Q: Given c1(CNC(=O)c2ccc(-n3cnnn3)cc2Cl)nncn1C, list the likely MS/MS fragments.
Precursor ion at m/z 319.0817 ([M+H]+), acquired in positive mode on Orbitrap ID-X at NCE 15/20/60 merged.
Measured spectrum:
| m/z | rel. int. | ion |
|---|---|---|
| 84.056 | 55 | C3H6N3+ |
| 96.056 | 7 | C4H6N3+ |
| 113.082 | 100 | C4H9N4+ |
| 123.995 | 34 | C6H3ClN+ |
| 142.006 | 8 |  |
| 151.006 | 8 |  |
| 179.001 | 41 |  |
